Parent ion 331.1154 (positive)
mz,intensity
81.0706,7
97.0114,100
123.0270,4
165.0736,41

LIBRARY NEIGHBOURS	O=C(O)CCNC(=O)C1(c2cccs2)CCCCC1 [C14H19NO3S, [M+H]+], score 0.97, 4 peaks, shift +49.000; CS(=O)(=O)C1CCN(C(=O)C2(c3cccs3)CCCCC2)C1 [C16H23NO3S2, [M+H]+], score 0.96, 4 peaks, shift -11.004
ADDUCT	[M+H]+
FORMULA	C14H22N2O3S2
PRECURSOR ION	C14H23N2O3S2+
FRAGMENTS	165.0736 C10H13S+; 123.0270 C7H7S+; 97.0114 C5H5S+; 81.0706 C6H9+
SMILES	CS(=O)(=O)NCCNC(=O)C1(c2cccs2)CCCCC1
INSTRUMENT	Bruker timsTOF Pro 2
COLLISION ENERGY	40 eV
CCS	173.4
